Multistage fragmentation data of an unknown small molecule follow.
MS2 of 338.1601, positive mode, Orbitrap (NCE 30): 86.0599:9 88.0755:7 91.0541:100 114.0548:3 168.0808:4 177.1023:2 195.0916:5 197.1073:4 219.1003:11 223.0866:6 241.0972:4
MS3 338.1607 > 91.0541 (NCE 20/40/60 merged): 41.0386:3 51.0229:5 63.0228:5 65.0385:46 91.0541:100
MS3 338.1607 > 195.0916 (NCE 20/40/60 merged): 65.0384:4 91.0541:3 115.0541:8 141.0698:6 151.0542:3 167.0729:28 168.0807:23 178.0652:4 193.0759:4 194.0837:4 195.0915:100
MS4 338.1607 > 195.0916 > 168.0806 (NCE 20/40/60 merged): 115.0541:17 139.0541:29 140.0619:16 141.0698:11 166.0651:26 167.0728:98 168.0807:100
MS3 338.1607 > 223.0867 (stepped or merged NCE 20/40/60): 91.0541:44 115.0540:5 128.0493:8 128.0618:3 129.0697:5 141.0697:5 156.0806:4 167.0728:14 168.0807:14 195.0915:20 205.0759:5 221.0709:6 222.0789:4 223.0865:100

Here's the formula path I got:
C18H20N5O2+ -(C11H13N5O2)-> C7H7+
1. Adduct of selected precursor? [M+H]+
2. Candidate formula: C18H19N5O2
3. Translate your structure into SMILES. O=C(c1nnn(Cc2ccccc2)c1-n1cccc1)N1CCOCC1
